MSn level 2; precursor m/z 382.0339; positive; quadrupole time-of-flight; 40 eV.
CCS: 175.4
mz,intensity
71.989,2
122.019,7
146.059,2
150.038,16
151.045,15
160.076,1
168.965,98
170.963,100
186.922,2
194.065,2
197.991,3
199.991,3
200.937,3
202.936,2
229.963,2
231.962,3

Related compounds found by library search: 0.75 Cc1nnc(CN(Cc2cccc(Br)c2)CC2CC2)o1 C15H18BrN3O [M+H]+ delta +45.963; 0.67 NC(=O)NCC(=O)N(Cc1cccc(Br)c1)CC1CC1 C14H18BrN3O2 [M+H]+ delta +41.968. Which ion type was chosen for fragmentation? [M+H]+. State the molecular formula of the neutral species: C14H16BrN5OS. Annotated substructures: amide, thioether, benzene ring, aryl bromide. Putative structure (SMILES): c1ccc(Br)c(CN(C)C(=O)CSc2nnnn2C2CC2)c1.
